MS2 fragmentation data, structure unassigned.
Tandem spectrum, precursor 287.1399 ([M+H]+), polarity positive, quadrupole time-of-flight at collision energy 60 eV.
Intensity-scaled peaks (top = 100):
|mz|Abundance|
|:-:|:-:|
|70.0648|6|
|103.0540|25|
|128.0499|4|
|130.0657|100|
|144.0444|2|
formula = C16H18N2O3
smiles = O=C(O)CC1CCCN1C(=O)Cc1c[nH]c2ccccc12
name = 2-{1-[2-(1H-indol-3-yl)acetyl]pyrrolidin-2-yl}acetic acid
